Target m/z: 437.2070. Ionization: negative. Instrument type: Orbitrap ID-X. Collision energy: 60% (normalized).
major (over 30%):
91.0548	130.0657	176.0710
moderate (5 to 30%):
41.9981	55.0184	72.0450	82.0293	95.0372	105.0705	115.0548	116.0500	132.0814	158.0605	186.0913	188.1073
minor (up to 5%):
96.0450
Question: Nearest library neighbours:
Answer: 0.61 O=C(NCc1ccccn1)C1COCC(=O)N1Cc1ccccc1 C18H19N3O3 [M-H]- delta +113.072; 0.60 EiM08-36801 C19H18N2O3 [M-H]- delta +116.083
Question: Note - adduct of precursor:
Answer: [M-H]-
Question: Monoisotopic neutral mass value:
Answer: 438.2155
Question: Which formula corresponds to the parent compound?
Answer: C25H30N2O5
Question: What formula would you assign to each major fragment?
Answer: 176.0710 C10H10NO2-; 130.0657 C9H8N-; 91.0548 C7H7-
Question: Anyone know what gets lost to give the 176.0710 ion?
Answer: C15H19NO3
Question: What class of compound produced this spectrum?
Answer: Carboxylic acids and derivatives / Amino acids, peptides, and analogues
Question: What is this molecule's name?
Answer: quinapril
Question: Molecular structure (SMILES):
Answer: CCOC(=O)C(CCc1ccccc1)NC(C)C(=O)N1Cc2ccccc2CC1C(=O)O
